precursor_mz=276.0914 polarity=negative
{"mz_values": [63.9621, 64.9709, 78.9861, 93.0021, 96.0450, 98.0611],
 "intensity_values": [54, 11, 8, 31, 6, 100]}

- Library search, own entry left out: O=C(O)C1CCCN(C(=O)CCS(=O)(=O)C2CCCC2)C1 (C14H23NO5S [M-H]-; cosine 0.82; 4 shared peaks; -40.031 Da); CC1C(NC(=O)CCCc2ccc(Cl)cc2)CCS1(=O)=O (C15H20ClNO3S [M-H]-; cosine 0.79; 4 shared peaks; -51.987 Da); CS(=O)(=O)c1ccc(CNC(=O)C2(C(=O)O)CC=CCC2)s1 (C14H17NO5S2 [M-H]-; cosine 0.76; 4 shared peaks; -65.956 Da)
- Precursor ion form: [M-H]-
- neutral_monoisotopic_mass: 277.0984
- Neutral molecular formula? C11H19NO5S
- Fragmentation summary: 98.0611 C5H8NO-; 93.0021 C2H5O2S-; 63.9621 O2S-
- Structural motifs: carboxylic acid; amide; sulfone
- Can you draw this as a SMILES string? CCS(=O)(=O)CC(C)N(C)C(=O)C1CC1C(=O)O
- MS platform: Bruker timsTOF Pro 2
- Which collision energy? 60 eV
- CCS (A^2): 159.4
